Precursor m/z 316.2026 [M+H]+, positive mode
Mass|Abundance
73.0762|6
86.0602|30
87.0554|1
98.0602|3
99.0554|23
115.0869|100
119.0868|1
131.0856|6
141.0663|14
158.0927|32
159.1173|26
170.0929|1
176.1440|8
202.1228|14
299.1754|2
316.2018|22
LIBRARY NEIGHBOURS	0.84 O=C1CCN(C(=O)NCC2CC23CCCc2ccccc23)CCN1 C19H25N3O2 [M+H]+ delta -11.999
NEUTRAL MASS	315.1947
CANDIDATE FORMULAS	C11H25N9S (-0.1 ppm), C9H27FN7O2P (+1.7 ppm), C18H25N3O2 (+2.1 ppm), C16H30NO3P (-3.2 ppm), C16H24F3N3 (+9.8 ppm); 18 CHNOPSFCl formulas within 10 ppm
FORMULA	C18H25N3O2
FRAGMENTS	202.1228 C13H16NO+, 176.1440 C12H18N+, 159.1173 C12H15+, 158.0927 C6H12N3O2+, 141.0663 C6H9N2O2+, 115.0869 C5H11N2O+, 99.0554 C4H7N2O+, 86.0602 C4H8NO+
GROUPS	lactam, urea, benzene ring
SMILES	Cc1ccc(C2(CNC(=O)N3CCNC(=O)CC3)CC2)c(C)c1
NAME	N-{[1-(2,4-dimethylphenyl)cyclopropyl]methyl}-5-oxo-1,4-diazepane-1-carboxamide
INSTRUMENT	Bruker timsTOF Pro 2
COLLISION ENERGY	20 eV
CCS	177.1
